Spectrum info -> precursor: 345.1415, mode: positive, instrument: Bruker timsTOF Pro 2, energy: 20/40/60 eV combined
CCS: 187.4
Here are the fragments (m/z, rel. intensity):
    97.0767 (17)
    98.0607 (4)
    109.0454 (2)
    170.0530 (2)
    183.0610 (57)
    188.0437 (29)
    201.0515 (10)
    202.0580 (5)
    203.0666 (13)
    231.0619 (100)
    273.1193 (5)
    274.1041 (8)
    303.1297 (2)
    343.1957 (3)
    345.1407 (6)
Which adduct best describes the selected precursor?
[M+H]+
Candidate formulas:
C12H18F2N8S (-0.3 ppm), C19H18F2N2O2 (+1.7 ppm), C16H25ClN2O2S (+4.9 ppm), C16H22F2N2O2S (-8.1 ppm), C17H26ClO3P (+9.9 ppm); 71 CHNOPSFCl formulas within 10 ppm
Which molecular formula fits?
C19H18F2N2O2
Peak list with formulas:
231.0619 C14H9F2O+; 203.0666 C13H9F2+; 201.0515 C13H7F2+; 188.0437 C12H6F2+; 97.0767 C5H9N2+
Propose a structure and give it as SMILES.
Cc1cc(F)ccc1-c1ccc(C(=O)N2CCNC(=O)CC2)cc1F
Compound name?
1-{2,4'-difluoro-2'-methyl-[1,1'-biphenyl]-4-carbonyl}-1,4-diazepan-5-one
